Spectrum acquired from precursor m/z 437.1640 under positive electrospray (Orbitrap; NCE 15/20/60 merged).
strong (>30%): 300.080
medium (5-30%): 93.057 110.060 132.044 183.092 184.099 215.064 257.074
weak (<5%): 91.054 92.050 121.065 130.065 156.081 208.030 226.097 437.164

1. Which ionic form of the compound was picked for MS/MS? [M+H]+
2. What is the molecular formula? C23H24N4O3S
3. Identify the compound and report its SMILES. COc1ccccc1CNC(=O)CSc1nc(=O)n(Cc2ccccn2)c2c1CCC2
